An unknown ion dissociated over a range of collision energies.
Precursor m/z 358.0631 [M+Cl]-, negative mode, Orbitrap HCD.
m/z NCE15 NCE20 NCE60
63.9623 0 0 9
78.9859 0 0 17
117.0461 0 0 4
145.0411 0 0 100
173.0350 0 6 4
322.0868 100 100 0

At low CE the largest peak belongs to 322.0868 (C14H16N3O4S-); by high CE, 145.0411 (C8H5N2O-) is largest.
1. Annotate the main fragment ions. 322.0868 C14H16N3O4S-; 145.0411 C8H5N2O-; 78.9859 CH3O2S-
2. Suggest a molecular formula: C14H17N3O4S
3. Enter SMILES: CS(=O)(=O)C1CCN(C(=O)Cn2c(=O)[nH]c3ccccc32)C1
